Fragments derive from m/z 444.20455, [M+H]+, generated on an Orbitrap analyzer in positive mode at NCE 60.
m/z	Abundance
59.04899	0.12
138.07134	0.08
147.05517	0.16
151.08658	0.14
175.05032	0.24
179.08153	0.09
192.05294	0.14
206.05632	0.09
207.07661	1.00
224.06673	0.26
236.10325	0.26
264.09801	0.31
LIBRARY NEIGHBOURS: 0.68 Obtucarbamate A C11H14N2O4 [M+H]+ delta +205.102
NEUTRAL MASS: 443.1969
CANDIDATE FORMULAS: C15H31F5N3O4P (+0.1 ppm), C22H26FN5O4 (+0.9 ppm), C16H27FN9O3P (+3.2 ppm); 70 CHNOPSFCl formulas within 5 ppm
FORMULA: C22H26FN5O4
PRECURSOR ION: C22H27FN5O4+
SMILES: COCCn1c(C(=O)N2CCN(c3ccccc3F)CC2)cc2c(=O)n(C)c(=O)n(C)c21
